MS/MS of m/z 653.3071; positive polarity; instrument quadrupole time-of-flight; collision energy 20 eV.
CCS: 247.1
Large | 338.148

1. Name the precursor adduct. [2M+Na]+
2. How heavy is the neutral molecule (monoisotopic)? 315.1583
3. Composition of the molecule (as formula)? C17H21N3O3
4. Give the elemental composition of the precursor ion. C34H42N6NaO6+
